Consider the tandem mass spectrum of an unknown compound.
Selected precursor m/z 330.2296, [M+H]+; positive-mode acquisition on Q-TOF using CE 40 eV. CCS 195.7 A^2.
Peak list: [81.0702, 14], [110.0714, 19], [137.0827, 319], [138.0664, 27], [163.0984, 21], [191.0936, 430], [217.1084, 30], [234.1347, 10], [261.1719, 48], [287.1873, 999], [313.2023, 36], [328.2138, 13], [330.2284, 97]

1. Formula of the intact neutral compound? C18H27N5O
2. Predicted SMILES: O=C(Nc1cnc(N2CCNCC2)nc1)C1CC2(CCCCC2)C1
3. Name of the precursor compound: N-[2-(piperazin-1-yl)pyrimidin-5-yl]spiro[3.5]nonane-2-carboxamide
